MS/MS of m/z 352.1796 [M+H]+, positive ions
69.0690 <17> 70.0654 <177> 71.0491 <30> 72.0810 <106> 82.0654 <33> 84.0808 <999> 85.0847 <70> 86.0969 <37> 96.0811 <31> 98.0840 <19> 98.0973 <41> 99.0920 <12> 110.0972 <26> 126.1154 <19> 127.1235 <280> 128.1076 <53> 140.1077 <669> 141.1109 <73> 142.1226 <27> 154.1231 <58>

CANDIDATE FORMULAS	C13H23F2N5O4 (+1.5 ppm), C11H25F4N5OS (+2.1 ppm), C18H26ClN3O2 (+2.8 ppm), C14H30N3O3PS (-6.3 ppm); 42 CHNOPSFCl formulas within 10 ppm
FORMULA	C18H26ClN3O2
FRAGMENTS	154.1231 C9H16NO+, 140.1077 C8H14NO+, 128.1076 C7H14NO+, 127.1235 C7H15N2+, 98.0973 C6H12N+, 84.0808 C5H10N+, 72.0810 C4H10N+, 70.0654 C4H8N+
SMILES	CCCC(=O)N1CCCN(C(C)C(=O)Nc2ccccc2Cl)CC1
NAME	2-(4-butanoyl-1,4-diazepan-1-yl)-N-(2-chlorophenyl)propanamide
INSTRUMENT	Bruker timsTOF Pro 2
COLLISION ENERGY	60 eV
CCS	187.2
